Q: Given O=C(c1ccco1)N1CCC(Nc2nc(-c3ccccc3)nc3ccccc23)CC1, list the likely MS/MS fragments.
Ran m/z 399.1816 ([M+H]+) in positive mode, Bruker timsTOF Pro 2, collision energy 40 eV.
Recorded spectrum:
ABUNDANT (30-100%) at m/z 95.0133 / 222.1030 / 234.1032 / 399.1820.
LESS ABUNDANT (5-30%) at m/z 124.0401 / 178.0870 / 205.0764.
LOW ABUNDANCE (0-5%) at m/z 176.0713.
Ion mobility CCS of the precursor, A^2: 197.7
